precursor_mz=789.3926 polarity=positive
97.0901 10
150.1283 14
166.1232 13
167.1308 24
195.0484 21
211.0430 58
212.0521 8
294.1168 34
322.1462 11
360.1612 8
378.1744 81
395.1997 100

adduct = [2M+H]+
neutral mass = 394.1926
formula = C20H30N2O4S
fragments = 395.1997 C20H31N2O4S+, 378.1744 C20H28NO4S+, 211.0430 C10H11O3S+
rdbe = 7
smiles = CC1(C)Cc2cc(S(=O)(=O)N3CCCCC3C3CC(N)CCO3)ccc2O1
instrument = Bruker timsTOF Pro 2
collision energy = 60 eV
ccs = 285.5
